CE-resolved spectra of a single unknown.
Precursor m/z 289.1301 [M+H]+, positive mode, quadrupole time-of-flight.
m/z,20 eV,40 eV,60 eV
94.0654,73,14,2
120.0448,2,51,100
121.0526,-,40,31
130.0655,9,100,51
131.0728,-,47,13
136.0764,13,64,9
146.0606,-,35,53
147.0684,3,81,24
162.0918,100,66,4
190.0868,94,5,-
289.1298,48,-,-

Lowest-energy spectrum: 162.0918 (C10H12NO+) on top. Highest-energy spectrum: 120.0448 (C7H6NO+) on top.
Fragments	190.0868 C11H12NO2+, 162.0918 C10H12NO+, 147.0684 C7H7N4+, 146.0606 C9H8NO+, 136.0764 C8H10NO+, 131.0728 C9H9N+, 130.0655 C9H8N+, 121.0526 C5H5N4+
Formula	C14H16N4O3
Smiles	COc1ccccc1N1CCC(n2cc(CO)nn2)C1=O
